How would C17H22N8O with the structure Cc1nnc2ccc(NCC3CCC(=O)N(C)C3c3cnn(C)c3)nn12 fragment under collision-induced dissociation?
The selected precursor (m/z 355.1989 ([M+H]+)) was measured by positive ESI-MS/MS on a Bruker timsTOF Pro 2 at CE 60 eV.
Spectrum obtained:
(66.034 | 3) [C4H4N+]
(93.046 | 8) [C5H5N2+]
(94.040 | 2)
(94.065 | 2) [C6H8N+]
(95.048 | 2) [C6H7O+]
(95.061 | 2) [C5H7N2+]
(121.077 | 6) [C7H9N2+]
(133.064 | 2)
(133.076 | 4) [C8H9N2+]
(134.059 | 14)
(135.067 | 34) [C6H7N4+]
(150.078 | 3) [C6H8N5+]
(162.078 | 100) [C7H8N5+]
Collision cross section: 186.7
